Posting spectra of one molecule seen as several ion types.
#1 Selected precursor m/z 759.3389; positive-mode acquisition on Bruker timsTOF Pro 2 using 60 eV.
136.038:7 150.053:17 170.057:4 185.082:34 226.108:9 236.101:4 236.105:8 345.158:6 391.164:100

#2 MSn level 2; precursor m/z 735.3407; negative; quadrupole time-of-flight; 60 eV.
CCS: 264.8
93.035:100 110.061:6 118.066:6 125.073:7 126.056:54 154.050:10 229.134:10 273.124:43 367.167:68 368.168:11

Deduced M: 368.1748 from 759.3389 as [2M+Na]+; 368.1740 from 735.3407 as [2M-H]-.
Q: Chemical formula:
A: C21H24N2O4
Q: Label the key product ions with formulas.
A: from the [2M+Na]+ precursor, 391.164 C21H24N2NaO4+; 345.158 C20H22N2NaO2+; 236.105 C14H15NNaO+; 150.053 C6H9NNaO2+; 136.038 C7H6NO2+
Q: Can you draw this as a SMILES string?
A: C(=O)(O)C1CCCN1CC(=O)NCc1ccccc1COc1ccccc1
